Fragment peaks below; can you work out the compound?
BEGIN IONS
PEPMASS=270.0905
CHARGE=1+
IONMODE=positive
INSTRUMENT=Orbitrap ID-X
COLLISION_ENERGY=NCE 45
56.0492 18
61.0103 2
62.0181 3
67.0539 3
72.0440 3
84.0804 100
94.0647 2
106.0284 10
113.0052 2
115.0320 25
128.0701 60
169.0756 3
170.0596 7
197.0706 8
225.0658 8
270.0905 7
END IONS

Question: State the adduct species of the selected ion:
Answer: [M+H]+
Question: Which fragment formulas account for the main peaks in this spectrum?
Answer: 128.0701 C6H10NO2+; 115.0320 C4H7N2S+; 106.0284 C6H4NO+; 84.0804 C5H10N+; 56.0492 C3H6N+
Question: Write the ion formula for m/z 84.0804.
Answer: C5H10N+
Question: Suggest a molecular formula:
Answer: C11H15N3O3S
Question: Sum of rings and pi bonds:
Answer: 6
Question: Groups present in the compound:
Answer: carboxylic acid, amide, piperidine
Question: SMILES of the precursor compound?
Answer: CCc1nnsc1C(=O)N1CCCC(C(=O)O)C1
